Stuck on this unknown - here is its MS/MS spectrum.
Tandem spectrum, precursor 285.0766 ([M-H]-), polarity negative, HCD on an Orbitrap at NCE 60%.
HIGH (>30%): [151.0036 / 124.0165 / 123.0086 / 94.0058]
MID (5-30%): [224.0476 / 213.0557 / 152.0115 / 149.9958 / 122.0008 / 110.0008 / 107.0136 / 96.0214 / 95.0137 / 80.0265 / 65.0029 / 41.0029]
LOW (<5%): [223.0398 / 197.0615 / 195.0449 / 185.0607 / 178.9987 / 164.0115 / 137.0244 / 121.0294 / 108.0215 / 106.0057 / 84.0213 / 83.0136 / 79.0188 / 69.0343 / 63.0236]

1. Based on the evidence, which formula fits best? C16H14O5
2. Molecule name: 7-Hydroxy-6-methoxydihydroflavonol
3. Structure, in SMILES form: COc1cc2c(cc1O)OC(c1ccccc1)C(O)C2=O
4. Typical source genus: Propolis
